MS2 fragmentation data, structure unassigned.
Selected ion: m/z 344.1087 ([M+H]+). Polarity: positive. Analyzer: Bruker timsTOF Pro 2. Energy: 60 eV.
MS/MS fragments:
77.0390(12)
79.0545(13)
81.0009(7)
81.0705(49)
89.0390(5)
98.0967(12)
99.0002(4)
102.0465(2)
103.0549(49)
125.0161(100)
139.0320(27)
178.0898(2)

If [M+H]+ is correct, the neutral compound is 344.1087 - 1.0073 = 343.1014 Da.
Of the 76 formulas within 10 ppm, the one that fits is C16H22ClNO3S (+1.5 ppm, RDBE 6).
Proposed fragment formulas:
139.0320 C8H8Cl+, loss of C8H15NO3S
125.0161 C7H6Cl+, loss of C9H17NO3S; chlorobenzyl
103.0549 C8H7+, loss of C8H16ClNO3S
98.0967 C6H12N+, loss of C10H11ClO3S
81.0705 C6H9+, loss of C10H14ClNO3S
79.0545 C6H7+, loss of C10H16ClNO3S
77.0390 C6H5+, loss of C10H18ClNO3S; phenyl
Cleaved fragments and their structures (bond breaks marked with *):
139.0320 *CCc1ccc(Cl)cc1
125.0161 *Cc1ccc(Cl)cc1
103.0549 *CCc1ccc(*)cc1
98.0967 *NC1CCCCC1*
Everything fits CS(=O)(=O)C1CCCCC1NC(=O)CCc1ccc(Cl)cc1, a C16H22ClNO3S molecule.
